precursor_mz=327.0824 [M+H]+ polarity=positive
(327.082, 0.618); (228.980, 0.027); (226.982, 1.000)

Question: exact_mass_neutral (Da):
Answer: 326.0742
Question: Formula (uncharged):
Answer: C13H19BrN4O
Question: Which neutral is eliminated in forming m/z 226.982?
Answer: C5H12N2
Question: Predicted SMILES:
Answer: CN(C)c1ncc(Br)cc1C(=O)N1CCC(CN)C1
Question: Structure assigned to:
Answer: 3-[3-(aminomethyl)pyrrolidine-1-carbonyl]-5-bromo-N,N-dimethylpyridin-2-amine
Question: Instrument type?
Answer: Bruker timsTOF Pro 2
Question: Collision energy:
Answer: 20 eV
Question: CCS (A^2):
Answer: 166.1
